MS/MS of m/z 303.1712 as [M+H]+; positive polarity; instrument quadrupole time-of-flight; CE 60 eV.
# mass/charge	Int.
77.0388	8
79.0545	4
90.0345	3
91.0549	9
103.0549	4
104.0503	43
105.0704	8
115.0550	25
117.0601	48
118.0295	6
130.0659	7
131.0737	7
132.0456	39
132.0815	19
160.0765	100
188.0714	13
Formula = C17H22N2O3
Fragments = 160.0765 C10H10NO+; 132.0815 C9H10N+; 132.0456 C8H6NO+; 115.0550 C9H7+; 104.0503 C7H6N+
Smiles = O=C(c1cccc(N2CCCC2=O)c1)N1CCCC(O)CC1
Name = 1-[3-(4-hydroxyazepane-1-carbonyl)phenyl]pyrrolidin-2-one
